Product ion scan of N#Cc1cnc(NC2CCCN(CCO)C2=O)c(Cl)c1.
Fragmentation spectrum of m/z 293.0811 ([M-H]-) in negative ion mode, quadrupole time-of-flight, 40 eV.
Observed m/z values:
103.030 107, 116.025 754, 118.041 339, 142.041 596
142.051 87, 143.061 363, 152.001 1000, 157.028 231
168.055 90, 170.073 90, 293.083 96
CCS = 165.7
